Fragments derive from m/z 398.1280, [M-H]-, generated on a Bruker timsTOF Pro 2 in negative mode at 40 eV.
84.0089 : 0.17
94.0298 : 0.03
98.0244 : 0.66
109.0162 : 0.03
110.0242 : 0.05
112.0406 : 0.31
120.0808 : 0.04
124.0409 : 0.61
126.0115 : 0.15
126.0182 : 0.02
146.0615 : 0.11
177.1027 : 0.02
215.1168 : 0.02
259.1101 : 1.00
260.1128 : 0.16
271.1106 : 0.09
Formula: C21H22ClN3O3
Precursor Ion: C21H21ClN3O3-
Fragments: 126.0115 C6H5ClN-, 124.0409 C6H6NO2-, 112.0406 C5H6NO2-, 98.0244 C4H4NO2-, 84.0089 C3H2NO2-
Smiles: c1cc(C)c(NC(=O)CNC(=O)C2CC(=O)N(c3ccc(Cl)cc3)C2)c(C)c1
